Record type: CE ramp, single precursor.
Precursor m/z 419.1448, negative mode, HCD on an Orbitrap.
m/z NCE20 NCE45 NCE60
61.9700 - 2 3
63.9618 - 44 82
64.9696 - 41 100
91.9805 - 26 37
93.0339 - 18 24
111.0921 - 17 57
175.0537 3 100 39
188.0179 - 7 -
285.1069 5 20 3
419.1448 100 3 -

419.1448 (C21H24FN2O4S-) dominates at low energy and 64.9696 (HO2S-) at high energy.
ADDUCT	[M-H]-
FRAGMENTS	111.0921 C6H11N2-; 91.9805 CH2NO2S-; 64.9696 HO2S-; 63.9618 O2S-
FORMULA	C21H25FN2O4S
SMILES	O=C(COc1ccccc1)N1CCC(CNS(=O)(=O)Cc2cccc(F)c2)CC1
